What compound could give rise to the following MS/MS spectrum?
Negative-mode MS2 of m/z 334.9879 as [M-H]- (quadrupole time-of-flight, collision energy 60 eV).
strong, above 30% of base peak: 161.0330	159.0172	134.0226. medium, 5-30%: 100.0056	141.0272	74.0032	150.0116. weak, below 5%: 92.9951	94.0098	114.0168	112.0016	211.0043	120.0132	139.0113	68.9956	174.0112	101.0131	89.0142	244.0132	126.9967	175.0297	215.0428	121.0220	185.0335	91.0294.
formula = C12H8ClF3N2O2S
smiles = c1cnc(NS(=O)(=O)c2ccc(Cl)cc2)cc1C(F)(F)F
